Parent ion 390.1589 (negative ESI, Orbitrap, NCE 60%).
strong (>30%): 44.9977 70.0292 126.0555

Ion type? [M+Cl]-
Which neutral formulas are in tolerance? C20H25N3O3 (-0.3 ppm), C11H27FN7O3P (-0.6 ppm), C12H29N5O5S (+1.6 ppm), C13H22FN9O2 (+4.1 ppm), C20H28ClF2N (+4.7 ppm); 21 CHNOPSFCl formulas within 5 ppm
Neutral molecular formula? C20H25N3O3
Peak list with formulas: 126.0555 C6H8NO2-, 70.0292 C3H4NO-
Q: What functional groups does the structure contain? amide, lactam, benzene ring
Output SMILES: C1(C)(C(=O)NC2CC(=O)N(C3CC3c3ccccc3)C2)CCC(=O)NC1
